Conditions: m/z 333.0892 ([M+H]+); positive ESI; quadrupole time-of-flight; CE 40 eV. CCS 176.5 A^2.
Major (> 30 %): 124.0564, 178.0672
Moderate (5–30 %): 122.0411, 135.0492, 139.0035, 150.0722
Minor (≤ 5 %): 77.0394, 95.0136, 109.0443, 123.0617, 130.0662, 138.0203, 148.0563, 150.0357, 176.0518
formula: C16H13FN2O5
smiles: O=C(O)c1ccc(C(=O)NC2CCN(c3ccccc3F)C2=O)o1
